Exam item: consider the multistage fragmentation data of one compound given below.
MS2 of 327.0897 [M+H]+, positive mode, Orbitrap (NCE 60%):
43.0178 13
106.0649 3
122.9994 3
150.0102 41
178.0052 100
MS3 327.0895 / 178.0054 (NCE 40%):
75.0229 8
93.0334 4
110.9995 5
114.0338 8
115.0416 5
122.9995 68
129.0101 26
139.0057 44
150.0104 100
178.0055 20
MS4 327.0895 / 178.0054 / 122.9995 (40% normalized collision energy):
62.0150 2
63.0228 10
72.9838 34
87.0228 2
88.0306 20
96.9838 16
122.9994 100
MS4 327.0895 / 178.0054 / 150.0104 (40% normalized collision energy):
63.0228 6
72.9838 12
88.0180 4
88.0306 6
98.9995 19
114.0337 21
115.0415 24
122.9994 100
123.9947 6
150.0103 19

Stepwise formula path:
C18H16ClN2O2+, minus C9H11NO gives C9H5ClNO+, minus C2HNO gives C7H4Cl+
C18H16ClN2O2+, minus C9H11NO gives C9H5ClNO+, minus CO gives C8H5ClN+
Q: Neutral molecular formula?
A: C18H15ClN2O2
Q: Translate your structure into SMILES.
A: Cc1onc(-c2ccccc2Cl)c1C(=O)N(C)c1ccccc1
